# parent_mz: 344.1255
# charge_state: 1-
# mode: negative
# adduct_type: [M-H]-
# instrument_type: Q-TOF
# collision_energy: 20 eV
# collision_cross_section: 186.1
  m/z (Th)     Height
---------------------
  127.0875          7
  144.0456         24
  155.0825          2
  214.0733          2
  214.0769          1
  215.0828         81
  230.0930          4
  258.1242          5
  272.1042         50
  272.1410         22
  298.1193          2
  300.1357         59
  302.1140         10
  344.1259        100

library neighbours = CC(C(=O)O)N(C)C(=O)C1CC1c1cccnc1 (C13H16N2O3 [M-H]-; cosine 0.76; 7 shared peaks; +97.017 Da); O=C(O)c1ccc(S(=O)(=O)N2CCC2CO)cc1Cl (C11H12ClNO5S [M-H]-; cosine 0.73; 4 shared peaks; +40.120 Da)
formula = C17H19N3O5
fragments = 302.1140 C15H16N3O4-; 300.1357 C16H18N3O3-; 272.1410 C15H18N3O2-; 272.1042 C14H14N3O3-; 258.1242 C14H16N3O2-; 215.0828 C12H11N2O2-; 144.0456 C9H6NO-; 127.0875 C6H11N2O-
groups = carboxylic acid; amide; benzene ring
smiles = CC(=O)NCCN(C(=O)c1ccc(-c2cnco2)cc1)C(C)C(=O)O
name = 2-[N-(2-acetamidoethyl)-1-[4-(1,3-oxazol-5-yl)phenyl]formamido]propanoic acid
